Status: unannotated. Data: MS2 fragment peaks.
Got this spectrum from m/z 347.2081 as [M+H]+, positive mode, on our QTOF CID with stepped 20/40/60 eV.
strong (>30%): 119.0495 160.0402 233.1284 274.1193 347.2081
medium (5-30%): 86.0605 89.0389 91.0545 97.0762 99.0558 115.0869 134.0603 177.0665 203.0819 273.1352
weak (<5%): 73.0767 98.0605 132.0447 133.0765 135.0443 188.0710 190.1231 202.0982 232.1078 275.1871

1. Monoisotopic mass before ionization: 346.2005
2. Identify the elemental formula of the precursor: C18H27N4O3+
3. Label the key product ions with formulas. 274.1193 C14H16N3O3+; 233.1284 C13H17N2O2+; 203.0819 C11H11N2O2+; 160.0402 C9H6NO2+; 119.0495 C8H7O+; 115.0869 C5H11N2O+; 91.0545 C7H7+; 86.0605 C4H8NO+
4. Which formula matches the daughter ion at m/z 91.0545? C7H7+
5. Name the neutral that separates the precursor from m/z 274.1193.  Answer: C4H11N
6. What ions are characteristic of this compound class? 91.0545 = benzyl/tropylium
7. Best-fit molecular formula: C18H26N4O3
8. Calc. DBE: 8
9. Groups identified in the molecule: amide, lactam, urea, benzene ring
10. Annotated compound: N-({3-[(butan-2-yl)carbamoyl]phenyl}methyl)-5-oxo-1,4-diazepane-1-carboxamide
11. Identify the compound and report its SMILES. CCC(C)NC(=O)c1cccc(CNC(=O)N2CCNC(=O)CC2)c1
